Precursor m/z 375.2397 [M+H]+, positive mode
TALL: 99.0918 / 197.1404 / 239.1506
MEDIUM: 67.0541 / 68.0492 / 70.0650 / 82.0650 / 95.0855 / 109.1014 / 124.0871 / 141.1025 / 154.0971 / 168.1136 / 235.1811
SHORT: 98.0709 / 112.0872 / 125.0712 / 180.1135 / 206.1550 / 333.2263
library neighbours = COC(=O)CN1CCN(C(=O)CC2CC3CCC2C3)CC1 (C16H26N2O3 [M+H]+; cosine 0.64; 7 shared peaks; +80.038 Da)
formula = C20H30N4O3
diagnostic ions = 70.0650 = pyrrolinium (proline/pyrrolidine immonium)
smiles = CCc1nc(CN(C(C)=O)C2CCN(C(=O)CC3CC4CCC3C4)C2)no1
name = N-[1-(2-{bicyclo[2.2.1]heptan-2-yl}acetyl)pyrrolidin-3-yl]-N-[(5-ethyl-1,2,4-oxadiazol-3-yl)methyl]acetamide
instrument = Bruker timsTOF Pro 2
collision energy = 40 eV
ccs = 197.2
